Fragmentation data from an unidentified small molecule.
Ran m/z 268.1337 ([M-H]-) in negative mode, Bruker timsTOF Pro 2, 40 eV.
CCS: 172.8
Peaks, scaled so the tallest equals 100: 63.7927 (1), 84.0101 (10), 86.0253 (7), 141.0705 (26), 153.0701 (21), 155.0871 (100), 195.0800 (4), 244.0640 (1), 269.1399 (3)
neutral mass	269.1416
precursor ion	C17H18NO2-
fragments	155.0871 C12H11-; 153.0701 C12H9-; 141.0705 C11H9-; 86.0253 C3H4NO2-; 84.0101 C3H2NO2-
formula	C17H19NO2
rdbe	9
groups	carboxylic acid; tertiary amine; benzene ring
smiles	CC(c1ccc2ccccc2c1)N(CC(=O)O)C1CC1
name	2-{cyclopropyl[1-(naphthalen-2-yl)ethyl]amino}acetic acid
